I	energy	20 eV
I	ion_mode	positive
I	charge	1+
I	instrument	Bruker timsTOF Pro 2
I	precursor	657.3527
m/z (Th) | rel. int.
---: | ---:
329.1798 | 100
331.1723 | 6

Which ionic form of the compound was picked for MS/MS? [2M+H]+
Neutral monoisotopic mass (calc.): 328.1722
State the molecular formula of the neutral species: C18H24N4S
Write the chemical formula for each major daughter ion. 329.1798 C18H25N4S+
